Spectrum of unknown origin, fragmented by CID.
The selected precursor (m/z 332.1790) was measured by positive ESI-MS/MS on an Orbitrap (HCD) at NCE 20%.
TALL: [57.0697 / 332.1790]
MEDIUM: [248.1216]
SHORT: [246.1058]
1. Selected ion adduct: [M+H]+
2. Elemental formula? C18H25N3OS
3. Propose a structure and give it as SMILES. Cc1ccc(C)c2sc(N3CCN(C(=O)C(C)(C)C)CC3)nc12
